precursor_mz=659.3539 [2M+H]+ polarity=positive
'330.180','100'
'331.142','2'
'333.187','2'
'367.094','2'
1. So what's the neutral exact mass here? 329.1739
2. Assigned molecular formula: C18H23N3O3
3. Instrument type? Bruker timsTOF Pro 2
4. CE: 20 eV
5. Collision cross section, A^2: 250.4
